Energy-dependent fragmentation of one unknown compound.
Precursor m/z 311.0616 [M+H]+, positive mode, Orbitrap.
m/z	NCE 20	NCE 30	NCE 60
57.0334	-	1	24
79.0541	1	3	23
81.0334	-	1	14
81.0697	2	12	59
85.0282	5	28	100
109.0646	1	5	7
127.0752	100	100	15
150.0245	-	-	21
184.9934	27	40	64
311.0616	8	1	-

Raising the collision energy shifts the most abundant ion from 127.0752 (C7H11O2+) to 85.0282 (C4H5O2+).
Question: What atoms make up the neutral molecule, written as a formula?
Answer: C14H15ClN2O2S
Question: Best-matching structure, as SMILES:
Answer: C(CC(=O)Nc1nc2ccc(Cl)cc2s1)C1CCCO1
